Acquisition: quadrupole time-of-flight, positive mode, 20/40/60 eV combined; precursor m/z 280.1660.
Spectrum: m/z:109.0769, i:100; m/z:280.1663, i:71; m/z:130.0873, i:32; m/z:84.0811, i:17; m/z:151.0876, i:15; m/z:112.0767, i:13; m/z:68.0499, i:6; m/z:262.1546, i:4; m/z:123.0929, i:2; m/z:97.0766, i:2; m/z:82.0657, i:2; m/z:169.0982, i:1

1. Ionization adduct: [M+H]+
2. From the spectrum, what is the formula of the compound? C14H21N3O3
3. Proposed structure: Cc1nn(C)cc1CCC(=O)N1CCCC(C(=O)O)C1
